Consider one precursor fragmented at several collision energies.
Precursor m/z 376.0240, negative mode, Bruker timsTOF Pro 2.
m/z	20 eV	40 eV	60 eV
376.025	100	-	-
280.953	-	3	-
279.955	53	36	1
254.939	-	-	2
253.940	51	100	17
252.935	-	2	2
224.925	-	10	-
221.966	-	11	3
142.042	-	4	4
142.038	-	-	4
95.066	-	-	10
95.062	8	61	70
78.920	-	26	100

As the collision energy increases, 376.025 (C15H15BrN5S-) gives way to 78.920 (Br-) as the dominant ion.
{"adduct": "[M-H]-", "formula": "C15H16BrN5S", "smiles": "Cc1cc(C)n(CCSc2nnc(-c3ccccc3Br)[nH]2)n1"}
